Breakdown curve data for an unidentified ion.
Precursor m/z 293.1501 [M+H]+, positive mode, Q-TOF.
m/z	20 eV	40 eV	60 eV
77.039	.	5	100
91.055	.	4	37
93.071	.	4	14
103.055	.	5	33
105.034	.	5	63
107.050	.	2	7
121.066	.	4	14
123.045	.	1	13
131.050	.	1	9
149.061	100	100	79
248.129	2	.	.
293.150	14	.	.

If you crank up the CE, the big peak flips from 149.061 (C9H9O2+) to 77.039 (C6H5+).
Major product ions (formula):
149.061 C9H9O2+, 123.045 C7H7O2+, 121.066 C8H9O+, 105.034 C7H5O+, 103.055 C8H7+, 93.071 C7H9+, 91.055 C7H7+, 77.039 C6H5+
Identify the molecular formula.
C15H20N2O4
Molecular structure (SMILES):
CC1OCCN(Cc2cccc3c2OCCO3)C1C(N)=O
